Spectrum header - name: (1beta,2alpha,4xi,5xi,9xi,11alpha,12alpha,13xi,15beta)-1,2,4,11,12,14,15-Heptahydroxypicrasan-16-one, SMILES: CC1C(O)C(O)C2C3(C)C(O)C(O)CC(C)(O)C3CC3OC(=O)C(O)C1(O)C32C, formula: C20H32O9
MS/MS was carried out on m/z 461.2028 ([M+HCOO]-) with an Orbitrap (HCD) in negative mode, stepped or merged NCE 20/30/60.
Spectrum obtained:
mass=44.9978;height=41 [CHO2-] mass=59.0136;height=5 [C2H3O2-] mass=71.0135;height=8 [C3H3O2-] mass=73.0291;height=15 [C3H5O2-] mass=75.0084;height=22 [C2H3O3-] mass=99.0448;height=4 [C5H7O2-] mass=137.0605;height=6 [C8H9O2-] mass=145.0292;height=11 [C9H5O2-] mass=163.0760;height=4 [C10H11O2-] mass=325.2000;height=9 [C18H29O5-] mass=335.1841;height=11 [C19H27O5-] mass=379.1736;height=11 [C20H27O7-] mass=397.1847;height=100 [C20H29O8-] mass=415.1952;height=53 [C20H31O9-] mass=461.2011;height=35
